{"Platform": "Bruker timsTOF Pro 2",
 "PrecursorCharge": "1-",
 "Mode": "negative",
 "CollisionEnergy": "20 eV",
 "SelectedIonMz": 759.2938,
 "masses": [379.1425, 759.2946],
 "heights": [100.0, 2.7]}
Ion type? [2M-H]-
Exact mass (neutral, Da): 380.1503
Based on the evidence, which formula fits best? C19H25ClN2O4
